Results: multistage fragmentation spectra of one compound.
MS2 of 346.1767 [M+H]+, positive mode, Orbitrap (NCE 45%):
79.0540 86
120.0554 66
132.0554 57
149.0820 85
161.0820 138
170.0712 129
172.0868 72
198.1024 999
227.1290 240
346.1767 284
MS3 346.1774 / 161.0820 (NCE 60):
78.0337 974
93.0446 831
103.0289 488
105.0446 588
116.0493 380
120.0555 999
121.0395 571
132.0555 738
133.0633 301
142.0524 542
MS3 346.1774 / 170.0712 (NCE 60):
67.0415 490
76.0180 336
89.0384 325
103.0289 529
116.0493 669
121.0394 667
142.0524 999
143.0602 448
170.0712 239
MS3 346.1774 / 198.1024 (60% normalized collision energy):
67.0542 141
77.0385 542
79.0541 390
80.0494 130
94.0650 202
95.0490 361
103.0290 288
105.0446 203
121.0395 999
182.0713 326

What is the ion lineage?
C19H20N7+, minus C11H11N3 gives C8H9N4+
C19H20N7+, minus C9H12N4 gives C10H8N3+
C19H20N7+, minus C7H8N4 gives C12H12N3+
1. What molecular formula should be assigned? C19H19N7
2. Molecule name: 6-(1-{3-methyl-3H-imidazo[4,5-b]pyridin-2-yl}-octahydropyrrolo[2,3-c]pyrrol-5-yl)pyridine-3-carbonitrile
3. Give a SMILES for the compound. c1(N2CCC3CN(c4ccc(C#N)cn4)CC32)nc2cccnc2n1C
